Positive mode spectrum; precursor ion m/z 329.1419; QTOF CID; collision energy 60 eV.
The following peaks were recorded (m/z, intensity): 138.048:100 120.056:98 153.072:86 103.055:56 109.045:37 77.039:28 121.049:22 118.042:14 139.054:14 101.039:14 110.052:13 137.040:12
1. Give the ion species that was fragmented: [M+H]+
2. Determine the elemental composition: C17H17FN4O2
3. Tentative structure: COc1ccc(C(C)NC(=O)Cn2nnc3ccccc32)cc1F
